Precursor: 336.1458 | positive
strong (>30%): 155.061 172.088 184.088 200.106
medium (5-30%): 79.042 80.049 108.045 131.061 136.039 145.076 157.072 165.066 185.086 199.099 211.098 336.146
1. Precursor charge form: [M+H]+
2. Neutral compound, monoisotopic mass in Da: 335.1382
3. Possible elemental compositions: C18H17N5O2 (+0.9 ppm), C15H23F2NO3S (+5.5 ppm), C11H22FN7S2 (+6.9 ppm), C13H15F2N9 (-9.9 ppm); 48 CHNOPSFCl formulas within 10 ppm
4. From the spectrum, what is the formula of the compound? C18H17N5O2
5. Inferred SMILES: O=C(c1cnc(C2CC2)o1)N1CCc2nc[nH]c2C1c1cccnc1
6. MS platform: Bruker timsTOF Pro 2
7. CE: 40 eV
8. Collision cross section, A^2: 185.3
